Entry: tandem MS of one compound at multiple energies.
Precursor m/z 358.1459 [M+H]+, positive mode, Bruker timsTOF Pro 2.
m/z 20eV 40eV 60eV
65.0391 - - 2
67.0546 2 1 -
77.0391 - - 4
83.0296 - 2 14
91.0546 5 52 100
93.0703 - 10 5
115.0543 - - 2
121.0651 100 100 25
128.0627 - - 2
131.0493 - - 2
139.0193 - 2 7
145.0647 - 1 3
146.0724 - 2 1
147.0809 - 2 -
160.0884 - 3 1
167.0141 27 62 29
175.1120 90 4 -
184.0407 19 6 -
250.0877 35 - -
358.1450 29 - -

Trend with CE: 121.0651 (C8H9O+) dominant early, 91.0546 (C7H7+) dominant late.
{"fragments": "250.0877 C13H13FNO3+; 184.0407 C8H7FNO3+; 175.1120 C12H15O+; 167.0141 C8H4FO3+; 121.0651 C8H9O+; 93.0703 C7H9+; 91.0546 C7H7+", "formula": "C20H20FNO4", "smiles": "COc1ccccc1C1(CNC(=O)c2ccc(C(=O)O)cc2F)CCC1"}
